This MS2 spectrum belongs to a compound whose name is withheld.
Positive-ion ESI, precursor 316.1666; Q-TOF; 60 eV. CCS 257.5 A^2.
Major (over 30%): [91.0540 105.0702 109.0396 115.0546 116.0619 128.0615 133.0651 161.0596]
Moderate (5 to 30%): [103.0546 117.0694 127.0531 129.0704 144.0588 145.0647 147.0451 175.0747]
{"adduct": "[M+H]+", "formula": "C17H21N3O3", "smiles": "C=CCc1cc(CNC(=O)c2cnn(C)c2)cc(OC)c1OC", "name": "N-{[3,4-dimethoxy-5-(prop-2-en-1-yl)phenyl]methyl}-1-methyl-1H-pyrazole-4-carboxamide"}
